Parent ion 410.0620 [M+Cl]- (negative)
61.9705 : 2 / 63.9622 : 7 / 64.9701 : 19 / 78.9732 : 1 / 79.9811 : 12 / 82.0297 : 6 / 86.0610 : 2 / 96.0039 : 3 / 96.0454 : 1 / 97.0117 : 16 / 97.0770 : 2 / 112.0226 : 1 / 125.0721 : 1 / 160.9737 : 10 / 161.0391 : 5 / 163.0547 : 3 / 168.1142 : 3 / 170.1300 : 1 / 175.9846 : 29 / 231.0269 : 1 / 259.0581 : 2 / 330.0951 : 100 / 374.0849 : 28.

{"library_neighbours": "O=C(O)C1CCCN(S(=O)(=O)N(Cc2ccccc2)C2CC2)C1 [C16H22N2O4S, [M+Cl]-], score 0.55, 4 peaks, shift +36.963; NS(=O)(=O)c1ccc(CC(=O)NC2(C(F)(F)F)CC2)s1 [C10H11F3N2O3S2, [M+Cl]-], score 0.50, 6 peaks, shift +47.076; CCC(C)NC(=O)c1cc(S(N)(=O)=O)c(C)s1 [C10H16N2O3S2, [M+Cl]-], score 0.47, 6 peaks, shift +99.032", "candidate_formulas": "C14H21N3O5S2 (+0.9 ppm), C9H19ClF5N5OS (+1.9 ppm), C17H12F3N5O2 (-4.6 ppm); 62 CHNOPSFCl formulas within 5 ppm", "formula": "C14H21N3O5S2", "neutral_losses": "ClH (hydrogen chloride) to 374.0849", "groups": "carboxylic acid, amide, tertiary amine, sulfonamide, piperazine, thiophene", "smiles": "CCNC(=O)CN1CCN(S(=O)(=O)c2cc(C(=O)O)sc2C)CC1", "instrument": "Orbitrap ID-X, MSn scans merged into one pseudo-MS2", "collision_energy": "NCE 15/20/40/60 merged"}
